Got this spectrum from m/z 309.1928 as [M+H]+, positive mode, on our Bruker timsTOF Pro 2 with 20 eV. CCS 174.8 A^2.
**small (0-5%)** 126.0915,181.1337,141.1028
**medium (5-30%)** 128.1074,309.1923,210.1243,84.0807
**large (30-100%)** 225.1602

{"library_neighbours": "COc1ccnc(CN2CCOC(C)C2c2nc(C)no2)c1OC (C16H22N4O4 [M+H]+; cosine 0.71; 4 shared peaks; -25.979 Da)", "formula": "C15H24N4O3", "smiles": "Cc1nc(CN(CC(=O)N2CCCC2)CC2CCCO2)no1"}
